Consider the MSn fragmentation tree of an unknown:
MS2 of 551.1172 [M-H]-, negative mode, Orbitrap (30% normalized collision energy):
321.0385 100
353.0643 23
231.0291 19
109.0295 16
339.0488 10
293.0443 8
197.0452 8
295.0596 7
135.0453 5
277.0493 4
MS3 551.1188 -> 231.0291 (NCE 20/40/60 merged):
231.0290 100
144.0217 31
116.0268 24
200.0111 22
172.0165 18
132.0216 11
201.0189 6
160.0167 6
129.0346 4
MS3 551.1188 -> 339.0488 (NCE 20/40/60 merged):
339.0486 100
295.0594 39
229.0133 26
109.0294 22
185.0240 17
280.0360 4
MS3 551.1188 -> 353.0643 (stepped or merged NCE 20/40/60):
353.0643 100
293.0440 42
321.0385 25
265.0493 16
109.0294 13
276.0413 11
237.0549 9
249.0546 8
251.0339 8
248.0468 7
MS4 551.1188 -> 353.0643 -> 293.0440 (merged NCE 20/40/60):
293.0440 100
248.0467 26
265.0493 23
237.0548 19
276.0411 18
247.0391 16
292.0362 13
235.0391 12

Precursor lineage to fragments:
C28H23O12- -(C16H16O7)-> C12H7O5-
C28H23O12- -(C10H12O5)-> C18H11O7-
C28H23O12- -(C9H10O5)-> C19H13O7- -(C2H4O2)-> C17H9O5-
1. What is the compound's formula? C28H24O12
2. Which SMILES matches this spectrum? COC(=O)C1c2c(C=CC(=O)OC(Cc3ccc(O)c(O)c3)C(=O)O)ccc(O)c2OC1c1ccc(O)c(O)c1
3. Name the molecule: Monomethyl lithospermate
4. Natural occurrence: Salvia miltiorrhiza, Lithospermum erythrorhizon
